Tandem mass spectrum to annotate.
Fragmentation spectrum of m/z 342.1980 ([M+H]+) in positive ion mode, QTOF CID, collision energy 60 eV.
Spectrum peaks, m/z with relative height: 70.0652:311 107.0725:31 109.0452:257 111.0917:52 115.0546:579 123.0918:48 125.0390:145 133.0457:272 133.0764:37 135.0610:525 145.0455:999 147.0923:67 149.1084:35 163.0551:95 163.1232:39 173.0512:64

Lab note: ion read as [M+H]+, so M = 342.1980 - 1.0073 = 341.1907 Da.
There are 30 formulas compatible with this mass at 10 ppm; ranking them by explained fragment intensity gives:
C20H24FN3O +1.1 ppm, 100%
C13H21F2N9 +5.6 ppm, 91%
C12H23N9O3 -4.9 ppm, 64%
C20H24FN3O explains the most fragment signal, so it is taken as the formula (+1.1 ppm, 10 rings plus double bonds).
Product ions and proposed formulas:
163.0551 C10H8FO+, loss of C10H17N3
145.0455 C10H6F+, loss of C10H19N3O
135.0610 C9H8F+, loss of C11H17N3O
133.0457 C9H6F+, loss of C11H19N3O
125.0390 C10H5+, loss of C10H20FN3O
115.0546 C9H7+, loss of C11H18FN3O
111.0917 C6H11N2+, loss of C14H14FNO
109.0452 C7H6F+, loss of C13H19N3O; fluorobenzyl
70.0652 C4H8N+, loss of C16H17FN2O; pyrrolinium (proline/pyrrolidine immonium)
Which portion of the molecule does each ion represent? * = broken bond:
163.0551 *C(=O)C1CC1c1cccc(F)c1
135.0610 *C1CC1c1cccc(F)c1
133.0457 *C1CC1c1cccc(F)c1
115.0546 *c1cccc(C2CC2*)c1
ID: Cc1nn(C)c(C)c1C1CCCN1C(=O)C1CC1c1cccc(F)c1  FORMULA: C20H24FN3O
